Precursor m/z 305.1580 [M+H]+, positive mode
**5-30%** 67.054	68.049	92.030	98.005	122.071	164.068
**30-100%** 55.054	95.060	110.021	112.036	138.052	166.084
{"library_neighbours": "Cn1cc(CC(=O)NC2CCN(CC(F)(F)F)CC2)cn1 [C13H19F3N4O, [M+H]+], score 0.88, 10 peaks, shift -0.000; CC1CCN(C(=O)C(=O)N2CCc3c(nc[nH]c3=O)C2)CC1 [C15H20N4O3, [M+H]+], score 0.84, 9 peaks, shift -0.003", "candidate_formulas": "C11H16N10O (-0.4 ppm), C11H24N6S2 (+1.1 ppm), C13H19F3N4O (-1.2 ppm), C10H20F4N4O2 (-5.0 ppm); 12 CHNOPSFCl formulas within 5 ppm", "formula": "C13H19F3N4O", "fragments": "166.084 C7H11F3N+; 164.068 C7H9F3N+; 138.052 C5H7F3N+; 112.036 C3H5F3N+; 110.021 C3H3F3N+; 95.060 C5H7N2+; 67.054 C5H7+; 55.054 C4H7+", "smiles": "CC(C(=O)NC1CCN(CC(F)(F)F)CC1)n1cccn1", "instrument": "Orbitrap ID-X", "collision_energy": "NCE 60"}
